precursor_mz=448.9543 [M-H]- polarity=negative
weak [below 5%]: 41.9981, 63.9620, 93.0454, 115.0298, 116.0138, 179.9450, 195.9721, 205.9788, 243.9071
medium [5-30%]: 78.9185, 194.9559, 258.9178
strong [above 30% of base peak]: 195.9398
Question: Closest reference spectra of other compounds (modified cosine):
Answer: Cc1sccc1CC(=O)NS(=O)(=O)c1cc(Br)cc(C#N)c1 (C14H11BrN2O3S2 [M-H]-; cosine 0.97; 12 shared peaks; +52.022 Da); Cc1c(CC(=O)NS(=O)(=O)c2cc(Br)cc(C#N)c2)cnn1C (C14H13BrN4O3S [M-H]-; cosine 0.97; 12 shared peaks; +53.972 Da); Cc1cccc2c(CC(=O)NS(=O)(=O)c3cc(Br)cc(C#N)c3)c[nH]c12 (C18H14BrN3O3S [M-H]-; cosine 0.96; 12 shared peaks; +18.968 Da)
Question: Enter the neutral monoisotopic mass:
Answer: 449.9609
Question: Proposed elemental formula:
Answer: C14H10BrF3N4O3S
Question: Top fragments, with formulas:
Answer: 258.9178 C7H4BrN2O2S-, 179.9450 C7H3BrN-, 78.9185 Br-
Question: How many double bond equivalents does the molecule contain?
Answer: 10
Question: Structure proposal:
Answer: O=S(=O)(NC(=O)Cc1ccn(CC(F)(F)F)n1)c1cc(Br)cc(C#N)c1
Question: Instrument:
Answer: Orbitrap ID-X
Question: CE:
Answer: NCE 45%
